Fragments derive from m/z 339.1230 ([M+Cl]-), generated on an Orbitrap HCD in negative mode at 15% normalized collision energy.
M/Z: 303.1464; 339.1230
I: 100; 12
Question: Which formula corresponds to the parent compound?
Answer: C15H20N4O3
Question: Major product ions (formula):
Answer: 303.1464 C15H19N4O3-
Question: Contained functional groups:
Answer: amide; pyrazole
Question: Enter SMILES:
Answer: Cc1noc(C)c1CNC(=O)c1n[nH]c2c1CC(C)OC2C
